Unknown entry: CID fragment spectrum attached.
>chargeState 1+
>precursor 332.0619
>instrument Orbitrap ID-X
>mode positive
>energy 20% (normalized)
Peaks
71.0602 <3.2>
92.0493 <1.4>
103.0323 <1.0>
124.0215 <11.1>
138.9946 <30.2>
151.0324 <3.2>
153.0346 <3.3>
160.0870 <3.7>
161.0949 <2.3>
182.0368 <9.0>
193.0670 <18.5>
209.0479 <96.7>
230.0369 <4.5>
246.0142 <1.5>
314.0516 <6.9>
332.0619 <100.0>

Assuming [M+H]+, subtracting the adduct gives 332.0619 - 1.0073 = 331.0546 Da for the neutral.
Mass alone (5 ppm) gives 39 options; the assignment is C16H14ClN3OS, error 0.0 ppm, RDBE 11.
Subformula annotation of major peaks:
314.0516 C16H13ClN3S+, loss of water (H2O)
209.0479 C10H10ClN2O+, loss of C6H5NS
182.0368 C9H9ClNO+, loss of C7H6N2S
151.0324 C7H7N2S+, loss of C9H8ClNO
138.9946 C7H4ClO+, loss of C9H11N3S
124.0215 C6H6NS+, loss of C10H9ClN2O
71.0602 C3H7N2+, loss of C13H8ClNOS
Substructure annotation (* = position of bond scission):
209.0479 *C1=NCCN1C(=O)c1cccc(Cl)c1
182.0368 *CCN(*)C(=O)c1cccc(Cl)c1
151.0324 *N=C(*)SCc1cccnc1
138.9946 *C(=O)c1cccc(Cl)c1
All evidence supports C16H14ClN3OS with the connectivity O=C(c1cccc(Cl)c1)N1CCN=C1SCc1cccnc1.
